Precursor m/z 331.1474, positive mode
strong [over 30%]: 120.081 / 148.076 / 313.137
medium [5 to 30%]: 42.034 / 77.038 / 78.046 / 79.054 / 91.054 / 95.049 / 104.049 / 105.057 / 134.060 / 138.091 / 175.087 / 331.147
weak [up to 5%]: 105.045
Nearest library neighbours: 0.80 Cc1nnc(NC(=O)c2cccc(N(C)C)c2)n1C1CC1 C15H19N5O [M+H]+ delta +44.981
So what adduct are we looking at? [M+H]+
Provide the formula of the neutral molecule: C18H22N2O2S
Ion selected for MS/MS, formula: C18H23N2O2S+
What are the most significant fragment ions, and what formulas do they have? 313.137 C18H21N2OS+; 175.087 C10H11N2O+; 148.076 C9H10NO+; 120.081 C8H10N+; 104.049 C7H6N+; 79.054 C6H7+; 77.038 C6H5+; 42.034 C2H4N+
Propose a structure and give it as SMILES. C(NC(=O)c1cccc(N(C)C)c1)C1(O)CCCc2sccc21
What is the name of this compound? 3-(dimethylamino)-N-[(4-hydroxy-4,5,6,7-tetrahydro-1-benzothiophen-4-yl)methyl]benzamide
Instrument: Orbitrap ID-X, MSn scans merged into one pseudo-MS2
Which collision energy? stepped or merged NCE 20/30/40/60
